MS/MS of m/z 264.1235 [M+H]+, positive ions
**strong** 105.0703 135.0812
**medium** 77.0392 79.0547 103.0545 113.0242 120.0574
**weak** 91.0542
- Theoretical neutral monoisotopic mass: 263.1158
- Formulas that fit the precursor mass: C7H17N7O2S (-0.8 ppm), C14H17NO4 (+1.8 ppm), C7H14F5N5 (-2.7 ppm), C15H13N5 (-3.3 ppm); 14 CHNOPSFCl formulas within 10 ppm
- Formula: C14H17NO4
- Precursor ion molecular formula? C14H18NO4+
- Compound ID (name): 2-{[2-(4-methoxyphenyl)ethyl]carbamoyl}cyclopropane-1-carboxylic acid
- 2D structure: COc1ccc(CCNC(=O)C2CC2C(=O)O)cc1
- Instrument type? Bruker timsTOF Pro 2
- Collision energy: 40 eV
- CCS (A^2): 157.8
